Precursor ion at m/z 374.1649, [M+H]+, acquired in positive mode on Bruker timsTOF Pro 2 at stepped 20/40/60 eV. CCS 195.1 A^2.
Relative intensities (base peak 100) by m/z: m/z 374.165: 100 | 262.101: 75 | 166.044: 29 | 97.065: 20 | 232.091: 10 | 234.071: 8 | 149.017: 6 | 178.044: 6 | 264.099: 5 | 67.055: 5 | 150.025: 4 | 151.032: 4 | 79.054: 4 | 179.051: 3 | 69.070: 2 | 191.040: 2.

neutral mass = 373.1572
precursor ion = C18H24N5O2S+
fragments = 262.101 C13H16N3OS+, 166.044 C7H8N3S+, 97.065 C6H9O+
formula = C18H23N5O2S
rdbe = 10
groups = aniline nitrogen; thiophene; pyrimidine
smiles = Cc1cc2c(NC(c3nc(C(C)C)no3)C3CCOCC3)ncnc2s1
